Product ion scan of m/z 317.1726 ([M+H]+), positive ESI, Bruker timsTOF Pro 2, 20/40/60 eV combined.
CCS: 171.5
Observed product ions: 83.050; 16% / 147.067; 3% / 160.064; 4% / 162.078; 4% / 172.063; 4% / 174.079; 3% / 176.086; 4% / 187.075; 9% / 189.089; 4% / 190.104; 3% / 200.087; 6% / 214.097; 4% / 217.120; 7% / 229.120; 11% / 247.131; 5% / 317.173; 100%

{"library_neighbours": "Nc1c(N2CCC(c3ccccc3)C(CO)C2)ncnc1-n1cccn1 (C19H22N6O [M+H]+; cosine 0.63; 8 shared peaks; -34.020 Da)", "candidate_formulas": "C15H20N6O2 (+1.7 ppm), C14H24F4O3 (-2.6 ppm), C10H20F4N6O (+5.9 ppm), C9H25ClN6O4 (+8.7 ppm); 32 CHNOPSFCl formulas within 10 ppm", "formula": "C15H20N6O2", "fragments": "172.063 C8H6N5+, 162.078 C7H8N5+, 160.064 C7H6N5+, 83.050 C5H7O+", "smiles": "CC1CN(c2ncnc(-n3cccn3)c2N)CC2(CCOC2)O1"}
